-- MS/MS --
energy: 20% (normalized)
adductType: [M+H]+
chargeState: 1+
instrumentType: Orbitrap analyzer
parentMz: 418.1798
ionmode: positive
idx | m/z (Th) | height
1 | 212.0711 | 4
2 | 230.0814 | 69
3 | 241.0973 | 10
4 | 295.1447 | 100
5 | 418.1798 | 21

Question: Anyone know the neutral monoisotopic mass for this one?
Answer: 417.1722
Question: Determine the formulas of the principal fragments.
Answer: 295.1447 C18H19N2O2+, 241.0973 C14H13N2O2+, 212.0711 C13H10NO2+
Question: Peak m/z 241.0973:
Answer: C14H13N2O2+
Question: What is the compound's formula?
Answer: C21H27N3O4S
Question: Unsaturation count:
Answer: 10
Question: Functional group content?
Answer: amide; sulfonamide; benzene ring; piperidine
Question: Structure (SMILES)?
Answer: c1(C2CC2)oc(-c2ccccc2)nc1C(=O)N1CCC(N(C)S(=O)(=O)CC)CC1
